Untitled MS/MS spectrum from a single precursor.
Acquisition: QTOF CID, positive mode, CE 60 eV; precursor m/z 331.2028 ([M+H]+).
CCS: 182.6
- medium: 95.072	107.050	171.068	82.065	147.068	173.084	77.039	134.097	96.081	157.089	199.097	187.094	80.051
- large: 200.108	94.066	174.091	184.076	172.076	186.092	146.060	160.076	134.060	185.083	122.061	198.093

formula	C19H26N2O3
smiles	CCCC(OC)C(=O)N1CCC(c2nc3cccc(C)c3o2)CC1
